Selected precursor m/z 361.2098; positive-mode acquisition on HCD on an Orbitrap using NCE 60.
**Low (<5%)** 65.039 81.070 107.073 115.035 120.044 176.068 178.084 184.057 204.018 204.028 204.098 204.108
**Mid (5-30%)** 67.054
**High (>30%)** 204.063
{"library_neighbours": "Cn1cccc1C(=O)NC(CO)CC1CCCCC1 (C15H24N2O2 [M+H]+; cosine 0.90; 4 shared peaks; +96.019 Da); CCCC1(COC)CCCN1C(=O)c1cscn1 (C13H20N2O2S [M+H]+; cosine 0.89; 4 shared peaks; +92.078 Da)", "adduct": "[M+H]+", "candidate_formulas": "C18H27F3N2O2 (+0.2 ppm), C15H28N4O6 (+4.5 ppm), C17H32ClF3O2 (-4.9 ppm); 20 CHNOPSFCl formulas within 5 ppm", "formula": "C18H27F3N2O2", "fragments": "204.063 C9H9F3NO+; 67.054 C5H7+", "groups": "amide; alcohol; trifluoromethyl", "smiles": "Cc1cc(C(=O)NC(CCO)C2CCCCC2)c(C)n1CC(F)(F)F"}
